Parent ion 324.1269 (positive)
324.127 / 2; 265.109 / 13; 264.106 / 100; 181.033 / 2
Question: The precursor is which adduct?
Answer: [M+H]+
Question: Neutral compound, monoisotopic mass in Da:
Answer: 323.1191
Question: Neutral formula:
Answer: C16H21NO4S
Question: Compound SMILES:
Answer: O=C(O)CC1CCCCN1S(=O)(=O)c1ccc2c(c1)CCC2
Question: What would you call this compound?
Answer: 2-[1-(2,3-dihydro-1H-indene-5-sulfonyl)piperidin-2-yl]acetic acid
Question: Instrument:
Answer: Bruker timsTOF Pro 2
Question: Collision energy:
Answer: 20 eV
Question: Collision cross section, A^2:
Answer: 170.5
